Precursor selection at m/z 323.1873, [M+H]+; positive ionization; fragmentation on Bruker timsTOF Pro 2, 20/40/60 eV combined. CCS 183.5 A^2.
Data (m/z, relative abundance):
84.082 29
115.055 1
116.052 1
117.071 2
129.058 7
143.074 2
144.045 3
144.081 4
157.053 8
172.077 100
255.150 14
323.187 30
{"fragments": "255.150 C16H19N2O+; 172.077 C11H10NO+; 144.081 C10H10N+; 129.058 C9H7N+; 84.082 C5H10N+", "formula": "C19H22N4O", "rdbe": "11", "groups": "amide, benzene ring, indole, piperidine, imidazole", "smiles": "CCc1cccc2c(C(=O)N3CCCC(n4ccnc4)C3)c[nH]c12"}
